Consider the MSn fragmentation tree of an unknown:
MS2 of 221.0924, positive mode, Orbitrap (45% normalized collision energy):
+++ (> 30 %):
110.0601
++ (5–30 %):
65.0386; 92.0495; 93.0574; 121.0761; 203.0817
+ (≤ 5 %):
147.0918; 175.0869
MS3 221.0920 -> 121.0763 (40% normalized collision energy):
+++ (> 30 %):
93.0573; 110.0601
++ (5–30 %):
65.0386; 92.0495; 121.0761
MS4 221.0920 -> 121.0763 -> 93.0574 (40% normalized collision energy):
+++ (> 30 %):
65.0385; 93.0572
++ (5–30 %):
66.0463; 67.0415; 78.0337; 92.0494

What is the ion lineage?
C11H13N2O3+ -(C4H4O3)-> C7H9N2+ -(CH2N)-> C6H7N+
ADDUCT	[M+H]+
FORMULA	C11H12N2O3
SMILES	O=C(O)C1CC(=O)N(Cc2ccccn2)C1
